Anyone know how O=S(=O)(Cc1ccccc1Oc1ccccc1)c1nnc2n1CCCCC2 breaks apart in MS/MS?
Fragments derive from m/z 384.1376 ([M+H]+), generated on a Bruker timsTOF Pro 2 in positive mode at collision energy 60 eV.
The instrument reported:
77.0389	18	C6H5+
96.0561	9	C4H6N3+
115.0545	25
127.0546	11
128.0621	12
129.0703	18
150.1031	8
152.0631	7	C12H8+
153.0706	51	C12H9+
154.0775	29	C12H10+
155.0860	100	C12H11+
165.0706	76	C13H9+
168.0575	14	C7H10N3S+
181.0654	23	C13H9O+
183.0816	24	C13H11O+
226.1347	6
CCS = 183.5
